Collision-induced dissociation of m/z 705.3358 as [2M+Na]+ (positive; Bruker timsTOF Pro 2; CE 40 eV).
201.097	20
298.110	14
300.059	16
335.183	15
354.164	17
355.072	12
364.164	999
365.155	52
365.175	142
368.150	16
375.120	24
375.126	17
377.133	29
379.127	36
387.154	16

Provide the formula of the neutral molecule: C19H23N3O3. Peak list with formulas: 364.164 C19H23N3NaO3+. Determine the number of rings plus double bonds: 10.
